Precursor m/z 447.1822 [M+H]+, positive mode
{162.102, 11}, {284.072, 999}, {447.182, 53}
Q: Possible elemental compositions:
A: C25H23FN4O3 (-1.1 ppm), C13H32ClN8O3PS (+1.1 ppm), C20H26N6O4S (+2.9 ppm), C12H27F5N6O4S (+3.3 ppm); 105 CHNOPSFCl formulas within 5 ppm
Q: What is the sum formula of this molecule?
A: C25H23FN4O3
Q: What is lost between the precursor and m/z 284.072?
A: C9H13N3
Q: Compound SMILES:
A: C1CN(C(=O)c2ccc3c(c2)N(Cc2ccc(F)cc2)C(=O)CO3)CCN1c1ccccn1
Q: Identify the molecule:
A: 4-[(4-FLUOROPHENYL)METHYL]-6-[4-(PYRIDIN-2-YL)PIPERAZINE-1-CARBONYL]-3,4-DIHYDRO-2H-1,4-BENZOXAZIN-3-ONE
Q: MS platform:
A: Orbitrap ID-X
Q: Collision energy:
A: 30% (normalized)
